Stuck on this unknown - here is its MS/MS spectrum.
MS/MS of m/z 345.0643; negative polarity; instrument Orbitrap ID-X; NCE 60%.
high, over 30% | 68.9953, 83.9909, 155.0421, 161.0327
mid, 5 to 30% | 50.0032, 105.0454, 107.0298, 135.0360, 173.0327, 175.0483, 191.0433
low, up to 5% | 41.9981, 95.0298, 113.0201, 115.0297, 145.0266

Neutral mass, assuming [M-H]-: 345.0643 + 1.0073 = 346.0716 Da.
Of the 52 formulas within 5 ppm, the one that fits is C13H13F3N4O2S (+1.3 ppm, RDBE 8).
Top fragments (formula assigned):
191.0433 C7H6F3N2O-, loss of C6H6N2OS
175.0483 C7H6F3N2-, loss of C6H6N2O2S
173.0327 C7H4F3N2-, loss of C6H8N2O2S
161.0327 C6H4F3N2-, loss of C7H8N2O2S
155.0421 C7H5F2N2-, loss of C6H7FN2O2S
105.0454 C6H5N2-, loss of C7H7F3N2O2S
83.9909 C3H2NS-, loss of C10H10F3N3O2
68.9953 CF3-, loss of C12H12N4O2S
50.0032 C3N-, loss of C10H12F3N3O2S
Substructures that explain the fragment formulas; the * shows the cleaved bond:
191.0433 *n1nc(C(F)(F)F)c2c1CCOC2
83.9909 *c1nccs1
68.9953 *C(F)(F)F
Record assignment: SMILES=O=C(Cn1nc(C(F)(F)F)c2c1CCOC2)NCc1nccs1; formula=C13H13F3N4O2S
